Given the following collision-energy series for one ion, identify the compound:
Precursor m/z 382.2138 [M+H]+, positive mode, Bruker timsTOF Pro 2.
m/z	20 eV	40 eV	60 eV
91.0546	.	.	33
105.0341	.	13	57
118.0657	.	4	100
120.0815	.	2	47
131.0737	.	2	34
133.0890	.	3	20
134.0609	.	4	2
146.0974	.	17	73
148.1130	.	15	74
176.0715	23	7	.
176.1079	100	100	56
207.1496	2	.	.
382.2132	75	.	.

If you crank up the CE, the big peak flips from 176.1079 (C11H14NO+) to 118.0657 (C8H8N+).
fragments: 176.1079 C11H14NO+, 176.0715 C10H10NO2+, 148.1130 C10H14N+, 146.0974 C10H12N+, 133.0890 C9H11N+, 131.0737 C9H9N+, 120.0815 C8H10N+, 118.0657 C8H8N+
formula: C22H27N3O3
smiles: C(=O)(CCNC(=O)c1ccccc1)N(C)Cc1ccccc1N1CCOCC1
